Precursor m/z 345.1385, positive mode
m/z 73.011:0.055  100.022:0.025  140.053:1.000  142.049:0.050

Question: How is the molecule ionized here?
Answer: [M+H]+
Question: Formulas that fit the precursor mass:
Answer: C10H20N10S2 (-0.5 ppm), C15H14F2N8 (+0.8 ppm), C17H20N4O2S (+1.5 ppm), C12H18F2N8S (-9.0 ppm), C15H30Cl2O2S (-9.1 ppm); 73 CHNOPSFCl formulas within 10 ppm
Question: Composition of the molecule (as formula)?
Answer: C17H20N4O2S
Question: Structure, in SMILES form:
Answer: Cc1cnc(C(C)(C)NC(=O)NCCOc2ccc(C#N)cc2)s1
Question: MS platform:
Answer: Bruker timsTOF Pro 2
Question: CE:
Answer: 40 eV
Question: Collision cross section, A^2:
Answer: 174.9
